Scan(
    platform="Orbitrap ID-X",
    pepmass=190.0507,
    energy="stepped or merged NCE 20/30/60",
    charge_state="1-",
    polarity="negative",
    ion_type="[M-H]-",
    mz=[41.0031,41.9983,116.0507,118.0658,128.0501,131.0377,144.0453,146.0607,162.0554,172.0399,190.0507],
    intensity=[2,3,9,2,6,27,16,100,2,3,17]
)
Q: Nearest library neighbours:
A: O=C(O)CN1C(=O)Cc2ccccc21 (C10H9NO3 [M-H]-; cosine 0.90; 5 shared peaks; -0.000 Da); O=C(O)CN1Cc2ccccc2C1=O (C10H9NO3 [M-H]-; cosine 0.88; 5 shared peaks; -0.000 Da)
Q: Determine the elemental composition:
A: C10H9NO3
Q: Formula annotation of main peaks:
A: 146.0607 C9H8NO-; 144.0453 C9H6NO-; 131.0377 C8H5NO-; 128.0501 C9H6N-; 116.0507 C8H6N-
Q: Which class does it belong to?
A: Indoles and derivatives
Q: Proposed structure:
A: O=C(O)CC1C(=O)Nc2ccccc21
Q: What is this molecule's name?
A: Oxindole-3-acetic acid
